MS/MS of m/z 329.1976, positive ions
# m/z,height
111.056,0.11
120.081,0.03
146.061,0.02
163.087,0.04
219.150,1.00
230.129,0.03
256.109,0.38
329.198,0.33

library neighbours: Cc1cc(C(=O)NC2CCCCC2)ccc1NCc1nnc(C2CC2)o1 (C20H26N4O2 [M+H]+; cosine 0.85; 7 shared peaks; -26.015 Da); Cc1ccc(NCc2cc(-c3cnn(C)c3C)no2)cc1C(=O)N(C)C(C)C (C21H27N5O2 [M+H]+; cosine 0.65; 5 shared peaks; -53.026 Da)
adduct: [M+H]+
formula: C18H24N4O2
fragments: 256.109 C14H14N3O2+, 219.150 C13H19N2O+, 163.087 C9H11N2O+, 111.056 C5H7N2O+
smiles: CCC(C)NC(=O)c1ccc(NCc2nnc(C3CC3)o2)c(C)c1
instrument: Bruker timsTOF Pro 2
collision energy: 20 eV
ccs: 193.1
